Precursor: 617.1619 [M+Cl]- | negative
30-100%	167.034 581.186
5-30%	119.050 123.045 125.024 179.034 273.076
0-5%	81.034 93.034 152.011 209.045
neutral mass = 582.1949
candidate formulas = C26H33Cl2FN6O4 (+0.1 ppm), C25H33F3O12 (+0.2 ppm), C31H34O9S (+0.2 ppm), C24H35Cl2F3N6OS (+0.5 ppm), C27H34O14 (-4.0 ppm); 357 CHNOPSFCl formulas within 5 ppm
formula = C27H34O14
precursor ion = C27H34ClO14-
rdbe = 11
class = Phenylpropanoids and polyketides > Flavonoids > Flavonoid glycosides
name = naringin dihydrochalcone
smiles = CC1OC(OC2C(Oc3cc(O)c(C(=O)CCc4ccc(O)cc4)c(O)c3)OC(CO)C(O)C2O)C(O)C(O)C1O
instrument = Orbitrap ID-X
collision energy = NCE 15/20/60 merged
